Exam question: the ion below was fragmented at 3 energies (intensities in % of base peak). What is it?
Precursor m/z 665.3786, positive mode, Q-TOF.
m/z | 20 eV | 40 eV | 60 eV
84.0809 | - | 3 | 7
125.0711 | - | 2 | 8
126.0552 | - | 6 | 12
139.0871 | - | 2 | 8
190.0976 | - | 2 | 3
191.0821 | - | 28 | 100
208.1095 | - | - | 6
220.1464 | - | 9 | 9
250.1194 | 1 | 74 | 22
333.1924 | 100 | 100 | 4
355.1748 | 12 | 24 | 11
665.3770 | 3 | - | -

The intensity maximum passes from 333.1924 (C17H25N4O3+) at low energy to 191.0821 (C10H11N2O2+) at high energy.
Adduct: [2M+H]+. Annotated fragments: 333.1924 C17H25N4O3+; 191.0821 C10H11N2O2+; 126.0552 C6H8NO2+. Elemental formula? C17H24N4O3. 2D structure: CC(=O)N1CC(C(=O)N2CCCCC2c2nnc(C3CCC3)o2)C1. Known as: 1-{3-[2-(5-cyclobutyl-1,3,4-oxadiazol-2-yl)piperidine-1-carbonyl]azetidin-1-yl}ethan-1-one.
